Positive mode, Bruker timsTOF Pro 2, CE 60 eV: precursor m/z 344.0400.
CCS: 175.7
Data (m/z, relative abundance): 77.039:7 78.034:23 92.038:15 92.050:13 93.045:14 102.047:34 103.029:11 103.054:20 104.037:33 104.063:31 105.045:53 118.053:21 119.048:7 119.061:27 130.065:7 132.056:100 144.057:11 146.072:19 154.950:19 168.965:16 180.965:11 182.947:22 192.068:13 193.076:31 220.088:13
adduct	[M+H]+
precursor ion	C16H15BrN3O+
formula	C16H14BrN3O
rdbe	11
smiles	N#Cc1ccc(N2CCOC(c3ccccc3Br)C2)cn1
name	5-[2-(2-bromophenyl)morpholin-4-yl]pyridine-2-carbonitrile
